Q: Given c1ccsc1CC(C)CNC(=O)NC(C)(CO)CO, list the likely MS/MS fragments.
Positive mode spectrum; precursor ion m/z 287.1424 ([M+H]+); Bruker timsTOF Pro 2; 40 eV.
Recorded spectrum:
strong (>30%): 88.0760 97.0112 106.0869 139.0583
medium (5-30%): 71.0495 89.0603 131.0823 137.0422 269.1316
weak (<5%): 105.0700 111.0261 156.0847
Collision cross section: 163.9
